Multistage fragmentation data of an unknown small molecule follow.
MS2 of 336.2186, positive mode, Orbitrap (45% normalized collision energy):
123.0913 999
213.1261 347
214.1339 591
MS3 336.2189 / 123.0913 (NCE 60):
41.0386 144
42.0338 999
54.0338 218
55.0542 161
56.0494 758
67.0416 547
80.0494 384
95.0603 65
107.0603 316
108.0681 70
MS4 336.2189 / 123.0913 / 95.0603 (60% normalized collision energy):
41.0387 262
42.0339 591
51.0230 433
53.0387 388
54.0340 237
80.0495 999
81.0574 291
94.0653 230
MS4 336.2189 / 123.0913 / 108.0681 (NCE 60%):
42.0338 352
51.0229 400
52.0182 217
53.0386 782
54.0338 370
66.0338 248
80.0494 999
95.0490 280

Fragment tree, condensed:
C20H26N5+, minus C13H15N3 gives C7H11N2+, minus C2H4 gives C5H7N2+
C20H26N5+, minus C13H15N3 gives C7H11N2+, minus CH3 gives C6H8N2+
Question: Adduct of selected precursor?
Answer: [M+H]+
Question: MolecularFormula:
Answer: C20H25N5
Question: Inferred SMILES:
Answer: Cc1cc(C(C)Nc2ccc(-c3cn4c(n3)CCCC4)cc2)nn1C
